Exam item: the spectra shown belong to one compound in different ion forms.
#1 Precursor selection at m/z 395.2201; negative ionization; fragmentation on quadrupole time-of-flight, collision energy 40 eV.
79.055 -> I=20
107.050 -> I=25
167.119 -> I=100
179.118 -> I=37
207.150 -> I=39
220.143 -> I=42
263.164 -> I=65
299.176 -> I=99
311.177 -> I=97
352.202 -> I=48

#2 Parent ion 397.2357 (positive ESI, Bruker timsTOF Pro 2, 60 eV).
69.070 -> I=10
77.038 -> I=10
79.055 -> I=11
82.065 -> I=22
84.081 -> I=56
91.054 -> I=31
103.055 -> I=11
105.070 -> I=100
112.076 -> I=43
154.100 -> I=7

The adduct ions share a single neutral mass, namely 396.2274 from 395.2201 as [M-H]-; 396.2284 from 397.2357 as [M+H]+.
{"formula": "C21H28N6O2", "fragments": "from the [M+H]+ precursor, 112.076 C6H10NO+, 105.070 C8H9+, 91.054 C7H7+, 84.081 C5H10N+, 82.065 C5H8N+", "name": "N-[1-(3-phenylpropanoyl)piperidin-4-yl]-5H,6H,7H,8H,9H-[1,2,3,4]tetrazolo[1,5-a]azepine-7-carboxamide", "smiles": "O=C(NC1CCN(C(=O)CCc2ccccc2)CC1)C1CCc2nnnn2CC1"}
